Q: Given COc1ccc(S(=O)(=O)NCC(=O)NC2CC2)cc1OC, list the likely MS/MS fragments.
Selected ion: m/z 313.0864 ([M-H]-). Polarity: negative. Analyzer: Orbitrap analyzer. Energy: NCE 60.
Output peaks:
HIGH, above 30% of base peak | 138.0314 123.0081 185.9983
MID, 5-30% | 122.0366 123.0444 122.0241 201.0090 137.0474
